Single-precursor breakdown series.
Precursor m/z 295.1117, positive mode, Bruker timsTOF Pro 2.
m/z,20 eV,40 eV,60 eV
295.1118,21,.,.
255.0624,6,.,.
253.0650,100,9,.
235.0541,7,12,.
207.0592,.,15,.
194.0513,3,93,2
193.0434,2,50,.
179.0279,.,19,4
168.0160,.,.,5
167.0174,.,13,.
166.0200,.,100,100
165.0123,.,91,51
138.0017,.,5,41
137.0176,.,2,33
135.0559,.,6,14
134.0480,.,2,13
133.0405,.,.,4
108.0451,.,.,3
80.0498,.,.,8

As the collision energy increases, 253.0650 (C11H13N2O3S+) gives way to 166.0200 (C7H6N2OS+) as the dominant ion.
{"adduct": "[M+H]+", "fragments": "253.0650 C11H13N2O3S+, 235.0541 C11H11N2O2S+, 207.0592 C10H11N2OS+, 194.0513 C9H10N2OS+, 193.0434 C9H9N2OS+, 179.0279 C8H7N2OS+, 166.0200 C7H6N2OS+, 165.0123 C7H5N2OS+", "formula": "C14H18N2O3S", "smiles": "CCOc1ccc2nc(SCC(=O)OC(C)C)[nH]c2c1"}
